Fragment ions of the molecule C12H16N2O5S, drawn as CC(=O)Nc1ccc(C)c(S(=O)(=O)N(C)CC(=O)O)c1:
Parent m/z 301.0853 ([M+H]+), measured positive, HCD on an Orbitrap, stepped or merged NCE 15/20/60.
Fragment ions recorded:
44.0494/14 <C2H6N+>,
79.0539/23,
106.0648/65 <C7H8N+>,
107.0487/5,
148.0755/9 <C9H10NO+>,
166.0863/21,
230.0483/10 <C9H12NO4S+>,
255.0798/100 <C11H15N2O3S+>
